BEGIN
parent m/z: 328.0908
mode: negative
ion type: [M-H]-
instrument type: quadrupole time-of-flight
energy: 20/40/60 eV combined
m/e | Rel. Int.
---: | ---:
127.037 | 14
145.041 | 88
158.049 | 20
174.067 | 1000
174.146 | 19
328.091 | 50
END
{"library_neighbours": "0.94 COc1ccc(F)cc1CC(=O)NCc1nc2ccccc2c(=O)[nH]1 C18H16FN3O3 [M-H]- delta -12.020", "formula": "C17H13F2N3O2", "fragments": "174.067 C9H8N3O-, 145.041 C8H5N2O-", "smiles": "O=C(Cc1ccc(F)c(F)c1)NCc1nc2ccccc2c(=O)[nH]1"}
